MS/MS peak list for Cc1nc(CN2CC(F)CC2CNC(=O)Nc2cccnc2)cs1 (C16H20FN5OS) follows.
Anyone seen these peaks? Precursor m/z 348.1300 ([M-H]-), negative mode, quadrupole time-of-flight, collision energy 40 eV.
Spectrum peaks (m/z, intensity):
93.0460, 100% (C5H5N2-)
143.0606, 8%
157.0969, 7%
272.1535, 5%
127.0860, 3% (C6H11N2O-)
161.0746, 3%
161.0884, 3%
140.0925, 2%
Collision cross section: 194.7
